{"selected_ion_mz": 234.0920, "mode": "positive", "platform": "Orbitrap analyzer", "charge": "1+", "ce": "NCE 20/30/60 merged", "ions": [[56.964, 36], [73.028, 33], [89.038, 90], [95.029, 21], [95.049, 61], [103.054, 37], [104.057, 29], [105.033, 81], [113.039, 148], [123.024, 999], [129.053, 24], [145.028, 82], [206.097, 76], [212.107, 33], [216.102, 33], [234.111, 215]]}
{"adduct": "[M+H-H2O]+", "candidate_formulas": "C11H16F3NS (-1.1 ppm), C13H14FNO3 (-1.9 ppm), C6H14FN7OS (-4.7 ppm); 10 CHNOPSFCl formulas within 5 ppm", "formula": "C13H14FNO3", "fragments": "123.024 C7H4FO+; 105.033 C7H5O+; 89.038 C7H5+", "diagnostic_ions": "105.033 = benzoyl", "smiles": "O=C(O)C1CCCN(C(=O)c2ccccc2F)C1"}
